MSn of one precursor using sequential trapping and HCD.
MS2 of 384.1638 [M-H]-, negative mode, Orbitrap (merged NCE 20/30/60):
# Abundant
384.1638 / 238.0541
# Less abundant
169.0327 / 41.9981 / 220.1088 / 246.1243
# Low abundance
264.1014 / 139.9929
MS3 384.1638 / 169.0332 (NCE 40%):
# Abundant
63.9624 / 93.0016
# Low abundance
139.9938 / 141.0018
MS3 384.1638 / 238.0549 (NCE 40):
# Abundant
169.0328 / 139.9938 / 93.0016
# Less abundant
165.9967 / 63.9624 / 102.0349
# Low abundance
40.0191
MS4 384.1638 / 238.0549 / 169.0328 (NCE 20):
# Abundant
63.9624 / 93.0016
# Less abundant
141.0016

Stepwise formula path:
C22H26NO3S-, minus C14H17NO gives C8H9O2S-
C22H26NO3S-, minus C11H14 gives C11H12NO3S-, minus C3H3NO gives C8H9O2S-
Q: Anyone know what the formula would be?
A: C22H27NO3S
Q: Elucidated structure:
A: CCS(=O)(=O)c1ccc(C(C)NC(=O)C2(c3cccc(C)c3)CCC2)cc1
